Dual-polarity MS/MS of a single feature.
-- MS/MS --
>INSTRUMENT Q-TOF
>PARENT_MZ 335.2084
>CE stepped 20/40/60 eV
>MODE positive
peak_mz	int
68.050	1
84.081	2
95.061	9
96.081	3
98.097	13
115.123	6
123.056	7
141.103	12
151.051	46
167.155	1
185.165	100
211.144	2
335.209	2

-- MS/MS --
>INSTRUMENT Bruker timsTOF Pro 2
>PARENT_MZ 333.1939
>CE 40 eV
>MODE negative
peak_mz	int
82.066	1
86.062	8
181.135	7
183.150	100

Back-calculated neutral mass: 334.2011 from 335.2084 as [M+H]+, 334.2012 from 333.1939 as [M-H]-.
FORMULA	C17H26N4O3
FRAGMENTS	from the [M-H]- precursor, 183.150 C10H19N2O-; 181.135 C10H17N2O-; 86.062 C4H8NO-
SMILES	c1ccc(NC(=O)N2CCCC(CNC(=O)C(C)C)C2)c(=O)n1C
